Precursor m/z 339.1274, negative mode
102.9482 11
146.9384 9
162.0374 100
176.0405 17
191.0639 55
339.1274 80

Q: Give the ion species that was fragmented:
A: [M-H]-
Q: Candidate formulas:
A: C10H19ClF2N8O (+2.5 ppm), C10H21F5N4OS (-2.8 ppm), C18H20N4OS (-3.3 ppm); 31 CHNOPSFCl formulas within 5 ppm
Q: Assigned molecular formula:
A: C18H20N4OS
Q: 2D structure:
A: Cc1ccc(C)c2sc(N(C)CC(=O)NCc3cccnc3)nc12
Q: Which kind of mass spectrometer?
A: Orbitrap ID-X
Q: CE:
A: stepped or merged NCE 20/30/60
